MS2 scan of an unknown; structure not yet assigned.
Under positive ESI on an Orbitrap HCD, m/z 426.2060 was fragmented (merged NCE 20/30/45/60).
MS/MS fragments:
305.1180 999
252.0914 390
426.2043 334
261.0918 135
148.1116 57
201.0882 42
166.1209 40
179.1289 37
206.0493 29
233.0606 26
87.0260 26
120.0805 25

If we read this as [M+H]+, the neutral should be 426.2060 - 1.0073 = 425.1987 Da.
There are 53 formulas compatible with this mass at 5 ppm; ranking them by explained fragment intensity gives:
C21H27N7OS -2.5 ppm, 100%
C20H31N3O5S +0.7 ppm, 92%
C21H33ClN3O2P -2.7 ppm, 92%
C22H33Cl2N3O -3.2 ppm, 92%
C15H26F3N7O4 -2.6 ppm, 90%
Given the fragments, C21H27N7OS is the most plausible formula (-2.5 ppm; RDBE 12).
Subformula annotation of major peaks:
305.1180 C13H17N6OS+, loss of C8H11N
261.0918 C11H13N6S+, loss of C10H15NO
201.0882 C9H9N6+, loss of C12H19NOS
148.1116 C10H14N+, loss of C11H14N6OS
Cleaved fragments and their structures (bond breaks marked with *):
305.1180 *CCNC(=O)c1nc(N2CCSCC2)c2cnn(C)c2n1
148.1116 *CCN(CC)c1ccccc1
Conclusion: N-{2-[ETHYL(PHENYL)AMINO]ETHYL}-1-METHYL-4-(THIOMORPHOLIN-4-YL)-1H-PYRAZOLO[3,4-D]PYRIMIDINE-6-CARBOXAMIDE, C21H27N7OS, CCN(CCNC(=O)c1nc(N2CCSCC2)c2cnn(C)c2n1)c1ccccc1.
